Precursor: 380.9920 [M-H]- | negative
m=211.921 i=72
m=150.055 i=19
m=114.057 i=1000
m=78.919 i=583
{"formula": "C15H15BrN2O3S", "smiles": "O=C(O)C1CCCN1C(=O)CCc1nc2cc(Br)ccc2s1", "instrument": "Bruker timsTOF Pro 2", "collision_energy": "60 eV", "ccs": "184.4"}
